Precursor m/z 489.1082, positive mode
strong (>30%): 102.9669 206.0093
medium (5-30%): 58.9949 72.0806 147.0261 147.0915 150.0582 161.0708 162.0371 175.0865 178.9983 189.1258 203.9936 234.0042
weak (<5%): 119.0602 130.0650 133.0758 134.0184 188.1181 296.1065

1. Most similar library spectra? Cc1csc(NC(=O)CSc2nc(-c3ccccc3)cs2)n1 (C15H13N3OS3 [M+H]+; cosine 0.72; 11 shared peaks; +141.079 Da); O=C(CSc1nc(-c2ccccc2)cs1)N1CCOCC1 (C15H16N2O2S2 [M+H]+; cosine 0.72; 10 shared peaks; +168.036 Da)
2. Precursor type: [M+H]+
3. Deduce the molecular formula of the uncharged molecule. C22H24N4O3S3
4. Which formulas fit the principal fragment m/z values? 234.0042 C11H8NOS2+; 206.0093 C10H8NS2+; 72.0806 C4H10N+
5. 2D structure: CS(=O)(=O)N1CCN(c2ccccc2NC(=O)CSc2nc(-c3ccccc3)cs2)CC1
6. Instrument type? Orbitrap ID-X
7. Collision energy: NCE 60%
